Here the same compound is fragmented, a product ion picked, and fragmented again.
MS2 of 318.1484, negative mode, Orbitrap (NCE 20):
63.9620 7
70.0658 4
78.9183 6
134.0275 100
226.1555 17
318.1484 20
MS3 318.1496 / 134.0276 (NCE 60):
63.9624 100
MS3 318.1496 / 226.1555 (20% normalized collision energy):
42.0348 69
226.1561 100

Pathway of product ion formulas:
C13H24N3O4S-, minus C9H16N2O2 gives C4H8NO2S-
C13H24N3O4S-, minus C2H4O2S gives C11H20N3O2-
1. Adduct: [M-H]-
2. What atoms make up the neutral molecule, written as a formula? C13H25N3O4S
3. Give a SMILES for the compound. CC1(C)COCCN1CCNC(=O)N1CCS(=O)(=O)CC1
